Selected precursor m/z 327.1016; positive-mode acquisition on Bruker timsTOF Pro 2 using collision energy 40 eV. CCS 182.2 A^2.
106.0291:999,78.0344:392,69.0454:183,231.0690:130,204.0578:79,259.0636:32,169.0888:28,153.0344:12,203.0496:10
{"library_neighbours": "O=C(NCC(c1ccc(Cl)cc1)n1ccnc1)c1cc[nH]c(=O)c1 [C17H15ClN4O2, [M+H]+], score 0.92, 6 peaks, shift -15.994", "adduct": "[M+H]+", "candidate_formulas": "C17H15ClN4O (+2.7 ppm), C12H20F2N2O2S2 (+2.8 ppm), C14H19ClN4OS (-7.6 ppm); 76 CHNOPSFCl formulas within 10 ppm", "formula": "C17H15ClN4O", "fragments": "106.0291 C6H4NO+, 78.0344 C5H4N+, 69.0454 C3H5N2+", "smiles": "O=C(NCC(c1ccc(Cl)cc1)n1ccnc1)c1ccncc1"}
